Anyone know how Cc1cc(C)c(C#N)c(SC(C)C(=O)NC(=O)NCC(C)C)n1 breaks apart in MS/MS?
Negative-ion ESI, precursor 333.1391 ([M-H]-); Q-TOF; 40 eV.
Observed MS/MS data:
1) 68.050: 2
2) 115.088: 72
3) 124.027: 2
4) 131.062: 31
5) 138.038: 41
6) 176.044: 4
7) 187.033: 25
8) 189.049: 6
9) 191.065: 100
10) 217.045: 28
